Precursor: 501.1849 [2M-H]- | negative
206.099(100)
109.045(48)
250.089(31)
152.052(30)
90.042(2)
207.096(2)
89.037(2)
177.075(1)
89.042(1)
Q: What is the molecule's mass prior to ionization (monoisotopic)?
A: 251.0958
Q: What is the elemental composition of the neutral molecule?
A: C13H14FNO3
Q: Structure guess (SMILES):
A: C(=O)(O)C1CCN(C(=O)c2ccc(C)c(F)c2)C1
Q: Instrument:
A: Bruker timsTOF Pro 2
Q: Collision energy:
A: 60 eV
Q: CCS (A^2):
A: 218.0
